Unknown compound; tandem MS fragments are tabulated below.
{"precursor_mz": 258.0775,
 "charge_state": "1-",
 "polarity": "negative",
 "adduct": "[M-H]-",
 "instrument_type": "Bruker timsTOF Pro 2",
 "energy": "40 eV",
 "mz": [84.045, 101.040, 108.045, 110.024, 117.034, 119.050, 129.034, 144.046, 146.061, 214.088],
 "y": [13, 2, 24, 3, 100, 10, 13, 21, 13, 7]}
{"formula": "C14H13NO4", "smiles": "O=C(O)C1CC1C(=O)NCc1cc2ccccc2o1"}
